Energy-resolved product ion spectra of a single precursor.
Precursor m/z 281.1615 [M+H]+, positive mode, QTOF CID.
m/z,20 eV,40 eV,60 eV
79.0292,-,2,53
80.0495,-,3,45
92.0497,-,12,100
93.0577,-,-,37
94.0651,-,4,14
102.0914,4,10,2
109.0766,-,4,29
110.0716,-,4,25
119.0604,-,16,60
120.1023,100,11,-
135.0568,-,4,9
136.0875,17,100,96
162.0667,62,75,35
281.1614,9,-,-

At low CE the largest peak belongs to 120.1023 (C5H14NO2+); by high CE, 92.0497 (C6H6N+) is largest.
formula	C13H20N4O3
smiles	CC(CO)(CO)CNC(=O)Nc1ccc(C2CC2)nn1
